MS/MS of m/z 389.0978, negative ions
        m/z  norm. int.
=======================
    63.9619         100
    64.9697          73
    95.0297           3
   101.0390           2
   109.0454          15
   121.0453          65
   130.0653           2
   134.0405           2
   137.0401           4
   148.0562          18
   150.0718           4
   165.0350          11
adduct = [M-H]-
formula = C19H19FN2O4S
fragments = 148.0562 C9H7FN-; 121.0453 C8H6F-; 109.0454 C7H6F-; 64.9697 HO2S-; 63.9619 O2S-
groups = carboxylic acid, sulfonamide, benzene ring, aryl fluoride
smiles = O=C(O)c1cc(F)cc2c1CN(S(=O)(=O)N1CCc3ccccc3C1)CC2
instrument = Orbitrap ID-X
collision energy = NCE 60%
